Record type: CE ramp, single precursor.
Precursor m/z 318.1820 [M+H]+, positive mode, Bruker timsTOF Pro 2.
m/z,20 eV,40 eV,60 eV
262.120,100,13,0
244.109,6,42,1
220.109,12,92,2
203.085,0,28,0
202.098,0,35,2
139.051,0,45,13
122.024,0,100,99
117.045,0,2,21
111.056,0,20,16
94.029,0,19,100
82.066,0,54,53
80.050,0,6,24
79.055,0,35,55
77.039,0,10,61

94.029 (C5H4NO+) becomes the base peak at high energy, while 262.120 (C13H16N3O3+) holds that role at low energy.
For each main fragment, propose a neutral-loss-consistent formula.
262.120 C13H16N3O3+; 244.109 C13H14N3O2+; 220.109 C11H14N3O2+; 202.098 C11H12N3O+; 139.051 C6H7N2O2+; 122.024 C6H4NO2+; 117.045 C7H5N2+; 111.056 C5H7N2O+
What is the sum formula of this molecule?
C17H23N3O3
Which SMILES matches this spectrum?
CCC(C)Oc1cc(C(=O)N2C3CCC2CC(=O)NC3)ccn1
Identity:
9-[2-(butan-2-yloxy)pyridine-4-carbonyl]-3,9-diazabicyclo[4.2.1]nonan-4-one
